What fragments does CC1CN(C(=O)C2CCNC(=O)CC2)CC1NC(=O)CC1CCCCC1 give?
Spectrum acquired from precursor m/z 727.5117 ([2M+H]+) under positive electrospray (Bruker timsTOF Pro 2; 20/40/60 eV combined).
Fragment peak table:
HIGH [30-100%]	225.197 364.259
MID [5-30%]	140.072 240.171
LOW [0-5%]	84.081 101.108 727.514
CCS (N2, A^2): 272.1
